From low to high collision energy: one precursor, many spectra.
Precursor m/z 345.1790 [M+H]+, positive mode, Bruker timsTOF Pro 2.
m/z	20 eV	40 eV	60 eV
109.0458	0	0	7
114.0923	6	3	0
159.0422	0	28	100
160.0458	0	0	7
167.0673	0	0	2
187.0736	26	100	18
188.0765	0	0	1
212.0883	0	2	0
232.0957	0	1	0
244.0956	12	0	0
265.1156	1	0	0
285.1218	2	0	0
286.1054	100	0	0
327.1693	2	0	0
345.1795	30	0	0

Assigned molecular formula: C17H23F3N2O2. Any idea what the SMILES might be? CC(C)NC(=O)CCNC(=O)C(C)(C)c1cccc(C(F)(F)F)c1.
